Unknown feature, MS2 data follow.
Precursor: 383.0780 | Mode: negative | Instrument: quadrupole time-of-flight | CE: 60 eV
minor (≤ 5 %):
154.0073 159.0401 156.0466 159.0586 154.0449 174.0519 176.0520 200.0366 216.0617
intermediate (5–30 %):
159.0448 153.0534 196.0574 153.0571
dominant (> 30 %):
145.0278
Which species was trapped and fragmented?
[M-H]-
So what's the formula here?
C18H16ClF3N2O2
Resolved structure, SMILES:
O=C(CCNC(=O)c1ccc(Cl)cc1)NCc1cccc(C(F)(F)F)c1
